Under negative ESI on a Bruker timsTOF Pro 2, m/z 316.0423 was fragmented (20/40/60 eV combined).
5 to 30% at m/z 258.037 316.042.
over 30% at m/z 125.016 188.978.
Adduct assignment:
[M-H]-
What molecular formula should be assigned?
C13H16ClNO4S
What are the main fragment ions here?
258.037 C11H13ClNO2S-; 188.978 C7H6ClO2S-; 125.016 C7H6Cl-
2D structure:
Cc1cc(Cl)ccc1S(=O)(=O)N(CC(=O)O)CC1CC1
